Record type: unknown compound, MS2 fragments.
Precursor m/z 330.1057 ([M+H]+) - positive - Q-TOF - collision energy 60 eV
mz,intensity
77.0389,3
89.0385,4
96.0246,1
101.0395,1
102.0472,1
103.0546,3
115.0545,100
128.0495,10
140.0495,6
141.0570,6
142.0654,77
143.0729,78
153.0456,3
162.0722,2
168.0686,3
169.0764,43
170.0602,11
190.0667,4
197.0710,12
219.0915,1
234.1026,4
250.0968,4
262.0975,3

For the [M+H]+ case the neutral comes to 330.1057 - 1.0073 = 329.0984 Da.
Taking C17H13F2N3O2 from the 63 candidates at 10 ppm (+2.6 ppm error, RDBE 12).
Fragment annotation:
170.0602 C11H8NO+, loss of C6H6F2N2O
169.0764 C11H9N2+, loss of C6H5F2NO2
143.0729 C10H9N+, loss of C7H5F2N2O2
142.0654 C10H8N+, loss of C7H6F2N2O2
141.0570 C10H7N+, loss of C7H7F2N2O2
140.0495 C10H6N+, loss of C7H8F2N2O2
128.0495 C9H6N+, loss of C8H8F2N2O2
Solution: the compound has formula C17H13F2N3O2 and SMILES Cc1ccc2cc(C(=O)Nc3ncccc3OC(F)F)ccc2n1.
